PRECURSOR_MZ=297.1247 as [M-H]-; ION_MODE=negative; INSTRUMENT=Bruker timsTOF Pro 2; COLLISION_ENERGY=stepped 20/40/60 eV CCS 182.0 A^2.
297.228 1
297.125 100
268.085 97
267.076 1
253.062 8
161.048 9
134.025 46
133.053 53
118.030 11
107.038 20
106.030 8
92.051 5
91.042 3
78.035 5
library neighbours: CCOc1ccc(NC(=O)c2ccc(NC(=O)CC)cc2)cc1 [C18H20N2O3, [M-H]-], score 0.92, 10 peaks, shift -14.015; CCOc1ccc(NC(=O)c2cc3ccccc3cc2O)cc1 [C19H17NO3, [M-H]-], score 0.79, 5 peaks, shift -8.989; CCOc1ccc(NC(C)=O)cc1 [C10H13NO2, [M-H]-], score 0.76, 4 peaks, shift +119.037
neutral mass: 298.1317
formula: C17H18N2O3
smiles: CCOc1ccc(NC(=O)c2ccc(NC(C)=O)cc2)cc1
